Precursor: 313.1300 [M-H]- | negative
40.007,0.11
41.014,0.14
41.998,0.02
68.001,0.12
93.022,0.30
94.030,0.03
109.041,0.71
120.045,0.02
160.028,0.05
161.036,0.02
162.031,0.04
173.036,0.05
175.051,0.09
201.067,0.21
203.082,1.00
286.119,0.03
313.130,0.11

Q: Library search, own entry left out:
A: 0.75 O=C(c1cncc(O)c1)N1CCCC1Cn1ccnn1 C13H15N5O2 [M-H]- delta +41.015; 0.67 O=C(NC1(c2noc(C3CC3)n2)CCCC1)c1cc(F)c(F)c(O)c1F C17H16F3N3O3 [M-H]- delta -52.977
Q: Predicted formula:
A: C16H18N4O3
Q: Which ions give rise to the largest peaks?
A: 203.082 C11H11N2O2-, 201.067 C11H9N2O2-, 175.051 C9H7N2O2-, 109.041 C5H5N2O-, 93.022 C5H3NO-, 68.001 C2N2O-, 41.014 CHN2-, 40.007 CN2-
Q: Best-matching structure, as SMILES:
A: O=C(c1cncc(O)c1)N1CCCCC1c1noc(C2CC2)n1
Q: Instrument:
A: Orbitrap ID-X, MSn scans merged into one pseudo-MS2
Q: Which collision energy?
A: merged NCE 20/30/40/60
